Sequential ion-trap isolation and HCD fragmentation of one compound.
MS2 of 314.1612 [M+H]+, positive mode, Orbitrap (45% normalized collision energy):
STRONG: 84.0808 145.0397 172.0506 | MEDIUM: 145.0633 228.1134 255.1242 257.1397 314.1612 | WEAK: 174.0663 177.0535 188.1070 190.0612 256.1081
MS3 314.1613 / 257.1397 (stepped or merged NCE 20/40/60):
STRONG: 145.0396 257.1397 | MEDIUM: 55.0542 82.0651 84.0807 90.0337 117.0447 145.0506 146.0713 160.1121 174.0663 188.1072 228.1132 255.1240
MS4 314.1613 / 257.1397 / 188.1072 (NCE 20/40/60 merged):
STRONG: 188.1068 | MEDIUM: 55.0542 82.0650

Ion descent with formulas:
C16H20N5O2+, minus C2H3NO gives C14H17N4O+, minus C2H3N3 gives C12H14NO+
Composition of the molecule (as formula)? C16H19N5O2
Proposed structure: CNC(=O)C1CCCCN1C(=O)c1ccc(-n2cnnc2)cc1
